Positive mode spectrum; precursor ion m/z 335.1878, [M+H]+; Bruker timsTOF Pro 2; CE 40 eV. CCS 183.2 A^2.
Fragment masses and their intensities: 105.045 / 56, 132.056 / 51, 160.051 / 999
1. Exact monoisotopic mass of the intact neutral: 334.1794
2. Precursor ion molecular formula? C20H23N4O+
3. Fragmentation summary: 160.051 C8H6N3O+, 132.056 C7H6N3+
4. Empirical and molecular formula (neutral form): C20H22N4O
5. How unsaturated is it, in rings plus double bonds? 12
6. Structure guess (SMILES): Cc1ccccc1C1CC(C)N(C(=O)c2c(C)nn3cccnc23)C1
